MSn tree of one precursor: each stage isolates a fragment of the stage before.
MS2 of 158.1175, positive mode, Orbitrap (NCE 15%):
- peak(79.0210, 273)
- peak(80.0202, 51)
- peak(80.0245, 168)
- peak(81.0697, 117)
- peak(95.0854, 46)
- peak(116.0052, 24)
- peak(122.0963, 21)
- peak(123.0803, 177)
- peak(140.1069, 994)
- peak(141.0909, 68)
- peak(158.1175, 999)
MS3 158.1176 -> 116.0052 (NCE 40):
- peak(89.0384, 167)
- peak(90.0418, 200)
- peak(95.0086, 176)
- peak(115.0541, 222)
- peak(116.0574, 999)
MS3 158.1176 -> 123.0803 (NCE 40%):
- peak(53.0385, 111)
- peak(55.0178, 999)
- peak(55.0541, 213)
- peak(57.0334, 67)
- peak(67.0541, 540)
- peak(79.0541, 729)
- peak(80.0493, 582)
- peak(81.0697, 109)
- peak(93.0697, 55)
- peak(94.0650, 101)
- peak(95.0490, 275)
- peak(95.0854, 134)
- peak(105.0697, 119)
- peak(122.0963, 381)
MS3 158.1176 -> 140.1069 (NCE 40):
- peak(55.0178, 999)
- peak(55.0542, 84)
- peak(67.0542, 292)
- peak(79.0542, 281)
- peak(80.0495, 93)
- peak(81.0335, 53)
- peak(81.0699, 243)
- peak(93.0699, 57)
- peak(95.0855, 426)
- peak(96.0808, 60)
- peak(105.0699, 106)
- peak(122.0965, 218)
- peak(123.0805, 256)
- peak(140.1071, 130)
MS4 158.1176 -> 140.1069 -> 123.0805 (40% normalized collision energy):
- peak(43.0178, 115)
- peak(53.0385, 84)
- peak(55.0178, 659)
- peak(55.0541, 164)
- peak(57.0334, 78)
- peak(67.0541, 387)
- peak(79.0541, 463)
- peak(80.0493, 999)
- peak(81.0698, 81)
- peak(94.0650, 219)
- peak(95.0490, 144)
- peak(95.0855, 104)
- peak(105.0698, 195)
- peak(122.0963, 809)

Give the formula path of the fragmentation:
C8H16NO2+ -(H5NO)-> C8H11O+
C8H16NO2+ -(H2O)-> C8H14NO+ -(H3N)-> C8H11O+
Q: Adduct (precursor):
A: [M+H]+
Q: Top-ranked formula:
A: C8H15NO2
Q: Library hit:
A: Gababutin
Q: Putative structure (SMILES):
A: NCC1(CC(=O)O)CCCC1
